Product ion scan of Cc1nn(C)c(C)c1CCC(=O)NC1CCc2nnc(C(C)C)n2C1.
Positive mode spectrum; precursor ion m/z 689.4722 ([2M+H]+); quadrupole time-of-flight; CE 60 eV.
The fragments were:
tall (over 30%) at m/z 123.093 [C7H11N2+], 345.240 [C18H29N6O+].
short (up to 5%) at m/z 164.119 [C9H14N3+], 181.145 [C9H17N4+], 182.130 [C9H16N3O+].
CCS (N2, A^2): 251.9
